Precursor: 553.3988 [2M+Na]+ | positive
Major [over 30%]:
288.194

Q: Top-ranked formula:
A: C16H27NO2
Q: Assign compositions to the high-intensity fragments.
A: 288.194 C16H27NNaO2+
Q: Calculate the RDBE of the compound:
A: 4
Q: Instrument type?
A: Bruker timsTOF Pro 2
Q: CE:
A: 60 eV
Q: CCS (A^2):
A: 245.4
